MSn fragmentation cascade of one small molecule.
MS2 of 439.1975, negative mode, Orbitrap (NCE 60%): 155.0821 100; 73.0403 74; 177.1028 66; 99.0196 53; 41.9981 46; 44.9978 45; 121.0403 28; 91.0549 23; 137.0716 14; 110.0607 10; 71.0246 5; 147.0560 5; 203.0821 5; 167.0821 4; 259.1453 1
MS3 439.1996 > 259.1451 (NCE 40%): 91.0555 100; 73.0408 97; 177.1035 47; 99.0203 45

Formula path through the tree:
C23H27N4O5- -(C8H8N2O3)-> C15H19N2O2-
- Adduct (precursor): [M+HCOO]-
- What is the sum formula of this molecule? C22H26N4O3
- Output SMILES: O=C(CNC(=O)C1CCCN(C(=O)c2ccncc2)C1)NCCc1ccccc1
